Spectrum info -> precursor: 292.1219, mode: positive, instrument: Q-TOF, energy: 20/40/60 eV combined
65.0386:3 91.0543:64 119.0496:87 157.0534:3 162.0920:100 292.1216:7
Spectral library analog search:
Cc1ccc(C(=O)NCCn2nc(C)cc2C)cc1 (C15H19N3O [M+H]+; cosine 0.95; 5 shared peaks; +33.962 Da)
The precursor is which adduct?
[M+H]+
What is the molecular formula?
C15H18ClN3O
Which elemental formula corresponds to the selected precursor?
C15H19ClN3O+
Fragmentation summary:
162.0920 C10H12NO+; 119.0496 C8H7O+; 91.0543 C7H7+
Substructures:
amide; benzene ring; pyrazole; aryl chloride
Compound:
N-[2-(4-chloro-3,5-dimethyl-1H-pyrazol-1-yl)ethyl]-4-methylbenzamide
Q: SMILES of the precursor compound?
C(Cn1nc(C)c(Cl)c1C)NC(=O)c1ccc(C)cc1
